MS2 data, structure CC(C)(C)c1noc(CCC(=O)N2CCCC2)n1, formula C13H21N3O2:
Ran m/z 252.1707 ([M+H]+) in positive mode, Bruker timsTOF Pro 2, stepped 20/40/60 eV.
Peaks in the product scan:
  154.087 | 100
  252.171 | 51 = C13H22N3O2+
  126.092 | 15 = C7H12NO+
  98.061 | 11 = C5H8NO+
  100.040 | 5
  181.098 | 4 = C9H13N2O2+
  112.040 | 3
Collision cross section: 162.3
